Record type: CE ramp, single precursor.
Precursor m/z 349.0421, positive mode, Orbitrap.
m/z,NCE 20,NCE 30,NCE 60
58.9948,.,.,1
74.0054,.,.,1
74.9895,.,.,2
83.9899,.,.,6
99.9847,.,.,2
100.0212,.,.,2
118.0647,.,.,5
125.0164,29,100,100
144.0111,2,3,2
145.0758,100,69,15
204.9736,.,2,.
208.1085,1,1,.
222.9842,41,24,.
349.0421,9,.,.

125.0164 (C5H5N2S+) becomes the base peak at high energy, while 145.0758 (C9H9N2+) holds that role at low energy.
adduct	[M+H]+
fragments	145.0758 C9H9N2+; 125.0164 C5H5N2S+
formula	C14H12N4O3S2
smiles	Cc1ncc(C(=O)NS(=O)(=O)c2cnn(-c3ccccc3)c2)s1
